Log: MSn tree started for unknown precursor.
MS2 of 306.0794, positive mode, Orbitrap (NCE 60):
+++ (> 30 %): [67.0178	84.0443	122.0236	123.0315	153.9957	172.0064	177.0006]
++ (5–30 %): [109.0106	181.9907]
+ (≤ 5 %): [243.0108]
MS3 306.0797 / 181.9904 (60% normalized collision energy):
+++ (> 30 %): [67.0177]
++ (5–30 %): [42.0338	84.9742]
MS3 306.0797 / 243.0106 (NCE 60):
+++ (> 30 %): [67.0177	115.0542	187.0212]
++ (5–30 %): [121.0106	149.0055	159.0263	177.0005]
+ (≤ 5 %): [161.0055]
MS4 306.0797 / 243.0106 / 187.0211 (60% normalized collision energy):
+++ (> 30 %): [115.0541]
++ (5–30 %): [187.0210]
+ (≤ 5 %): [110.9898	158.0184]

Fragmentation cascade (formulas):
C15H16NO4S+, minus C8H12O gives C7H4NO3S+
C15H16NO4S+, minus C2H9NO gives C13H7O3S+, minus C2O2 gives C11H7OS+
By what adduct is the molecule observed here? [M+H]+
Deduce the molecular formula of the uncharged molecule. C15H15NO4S
In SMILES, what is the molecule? c1ccccc1Sc1c(O)c(C(=O)OCC)c(C)[nH]c1=O
